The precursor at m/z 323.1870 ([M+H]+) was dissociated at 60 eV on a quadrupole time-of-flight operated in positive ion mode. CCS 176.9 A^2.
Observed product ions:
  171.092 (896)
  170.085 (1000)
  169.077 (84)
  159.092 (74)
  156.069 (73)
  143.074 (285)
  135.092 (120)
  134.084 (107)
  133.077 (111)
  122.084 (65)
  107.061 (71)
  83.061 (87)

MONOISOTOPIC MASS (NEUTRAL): 322.1794
Which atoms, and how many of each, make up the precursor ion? C19H23N4O+
Identify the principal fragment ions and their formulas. 171.092 C11H11N2+; 170.085 C11H10N2+; 169.077 C11H9N2+; 143.074 C10H9N+; 135.092 C8H11N2+; 134.084 C8H10N2+; 133.077 C8H9N2+; 83.061 C4H7N2+
Which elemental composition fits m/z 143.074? C10H9N+
Seeing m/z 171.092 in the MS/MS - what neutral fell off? C8H12N2O
Candidate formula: C19H22N4O
In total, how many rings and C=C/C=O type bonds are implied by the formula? 11
Contained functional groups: aniline nitrogen; benzene ring; pyridine; imidazole
What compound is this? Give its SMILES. Cc1cc(NCC2CCOC2c2nccn2C)c2ccccc2n1
